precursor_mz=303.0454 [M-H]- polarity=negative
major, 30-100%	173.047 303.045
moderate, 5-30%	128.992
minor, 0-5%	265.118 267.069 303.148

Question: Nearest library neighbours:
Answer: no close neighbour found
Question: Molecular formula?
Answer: C14H10ClFN4O
Question: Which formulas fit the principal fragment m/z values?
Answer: 173.047 C8H5N4O-; 128.992 C6H3ClF-
Question: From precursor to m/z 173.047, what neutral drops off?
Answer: C6H4ClF
Question: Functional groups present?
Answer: amide; benzene ring; pyridine; aryl fluoride; aryl chloride
Question: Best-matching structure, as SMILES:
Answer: Cc1ccn2c(NC(=O)c3cc(F)ccc3Cl)nnc2c1
Question: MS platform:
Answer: Orbitrap ID-X
Question: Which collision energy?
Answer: 20% (normalized)
